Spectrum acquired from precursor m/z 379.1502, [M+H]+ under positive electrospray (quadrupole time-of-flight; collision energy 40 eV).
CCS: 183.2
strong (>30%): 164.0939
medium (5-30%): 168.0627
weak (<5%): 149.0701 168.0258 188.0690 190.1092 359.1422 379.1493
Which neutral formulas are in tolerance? C13H19N10O2P (-0.2 ppm), C17H17F3N6O (+3.5 ppm), C17H27ClO7 (-4.3 ppm), C13H23ClF4N4O2 (-4.3 ppm), C14H18N8O5 (+7.7 ppm); 124 CHNOPSFCl formulas within 10 ppm
Based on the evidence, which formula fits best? C17H17F3N6O
Which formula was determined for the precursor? C17H18F3N6O+
What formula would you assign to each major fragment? 190.1092 C9H12N5+, 188.0690 C9H9F3N+
Which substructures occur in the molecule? amide, benzene ring, imidazole, pyrimidine, trifluoromethyl
Putative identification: 2-[6-(dimethylamino)-9H-purin-9-yl]-N-[2-(trifluoromethyl)phenyl]propanamide
Structural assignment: CC(C(=O)Nc1ccccc1C(F)(F)F)n1cnc2c(N(C)C)ncnc21
